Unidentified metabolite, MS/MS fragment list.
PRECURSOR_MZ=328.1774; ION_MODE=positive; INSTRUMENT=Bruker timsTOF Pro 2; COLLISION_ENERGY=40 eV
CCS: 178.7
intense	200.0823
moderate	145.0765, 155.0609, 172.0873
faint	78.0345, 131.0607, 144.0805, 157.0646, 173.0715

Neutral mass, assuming [M+H]+: 328.1774 - 1.0073 = 327.1701 Da.
Got 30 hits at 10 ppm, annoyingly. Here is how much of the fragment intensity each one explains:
C9H23ClFN9O +1.0 ppm, 66%
C17H21N5O2 +1.8 ppm, 97%
C9H25N7O4S +3.8 ppm, 76%
Going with C17H21N5O2 here - most fragments fit it, +1.8 ppm off, RDBE 10.
Peak-by-peak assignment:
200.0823 C11H10N3O+, loss of C6H12N2O
173.0715 C10H9N2O+, loss of C7H13N3O
172.0873 C10H10N3+, loss of C7H12N2O2
155.0609 C10H7N2+, loss of C7H15N3O2
78.0345 C5H4N+, loss of C12H18N4O2
Bond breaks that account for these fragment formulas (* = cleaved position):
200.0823 *C(=O)c1cnn(-c2ccccn2)c1CC
172.0873 *c1cnn(-c2ccccn2)c1CC
78.0345 *c1ccccn1
Result: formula C17H21N5O2, SMILES CCc1c(C(=O)N2CCCC(C(N)=O)C2)cnn1-c1ccccn1
